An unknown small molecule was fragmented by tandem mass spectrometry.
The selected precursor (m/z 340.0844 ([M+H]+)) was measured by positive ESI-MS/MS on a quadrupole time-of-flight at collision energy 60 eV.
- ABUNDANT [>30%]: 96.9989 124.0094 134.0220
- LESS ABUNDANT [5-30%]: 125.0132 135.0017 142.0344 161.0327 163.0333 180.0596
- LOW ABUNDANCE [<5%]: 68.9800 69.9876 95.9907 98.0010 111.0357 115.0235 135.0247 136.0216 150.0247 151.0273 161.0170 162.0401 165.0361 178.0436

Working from [M+H]+: M = 340.0844 - 1.0073 = 339.0771 Da.
Taking C14H12F3N5S from the 86 candidates at 10 ppm (+1.7 ppm error, RDBE 10).
Candidate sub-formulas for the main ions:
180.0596 C8H10N3S+, loss of C6H3F3N2
178.0436 C8H8N3S+, loss of C6H5F3N2
163.0333 C8H7N2S+, loss of C6H6F3N3
162.0401 C6H5F3N2+, loss of C8H8N3S
161.0327 C6H4F3N2+, loss of C8H9N3S
135.0017 C6H3N2S+, loss of C8H10F3N3
The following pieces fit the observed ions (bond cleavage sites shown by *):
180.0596 *Nc1nc(CC)nc2sccc12
178.0436 *Nc1nc(CC)nc2sccc12
163.0333 *c1nc(CC)nc2sccc12
162.0401 *Cc1cnc(C(F)(F)F)nc1
Our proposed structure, CCc1nc(NCc2cnc(C(F)(F)F)nc2)c2ccsc2n1, matches the formula C14H12F3N5S.
